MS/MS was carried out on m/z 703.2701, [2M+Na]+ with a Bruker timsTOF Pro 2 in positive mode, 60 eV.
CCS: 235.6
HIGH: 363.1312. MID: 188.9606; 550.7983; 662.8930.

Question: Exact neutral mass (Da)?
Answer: 340.1399
Question: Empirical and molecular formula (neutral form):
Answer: C17H19F3N2O2
Question: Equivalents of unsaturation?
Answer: 8
